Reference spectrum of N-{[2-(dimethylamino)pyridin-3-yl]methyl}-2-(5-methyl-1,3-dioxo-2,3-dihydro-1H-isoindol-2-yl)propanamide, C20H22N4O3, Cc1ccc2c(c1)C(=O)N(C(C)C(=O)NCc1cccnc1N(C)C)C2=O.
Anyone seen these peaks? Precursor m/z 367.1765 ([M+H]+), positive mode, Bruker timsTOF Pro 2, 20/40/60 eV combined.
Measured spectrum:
strong (>30%): 135.0920 123.0919 92.0495
medium (5-30%): 367.1771 188.0711
weak (<5%): 161.0600 94.0653 65.0388 144.0451 108.0806
